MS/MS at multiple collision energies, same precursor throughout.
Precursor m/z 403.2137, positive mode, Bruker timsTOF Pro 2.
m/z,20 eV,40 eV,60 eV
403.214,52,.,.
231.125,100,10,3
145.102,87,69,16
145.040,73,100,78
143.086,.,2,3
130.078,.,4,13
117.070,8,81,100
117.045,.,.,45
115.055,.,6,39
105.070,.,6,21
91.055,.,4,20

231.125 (C12H15N4O+) dominates at low energy and 117.070 (C9H9+) at high energy.
adduct	[M+H]+
fragments	231.125 C12H15N4O+, 145.102 C11H13+, 145.040 C8H5N2O+, 130.078 C10H10+, 117.070 C9H9+, 117.045 C7H5N2+, 115.055 C9H7+, 105.070 C8H9+
formula	C24H26N4O2
smiles	Cc1ccccc1C1(C(=O)N2CCN(C(=O)c3ccc4[nH]cnc4c3)CC2)CCC1
name	5-{4-[1-(2-methylphenyl)cyclobutanecarbonyl]piperazine-1-carbonyl}-1H-1,3-benzodiazole
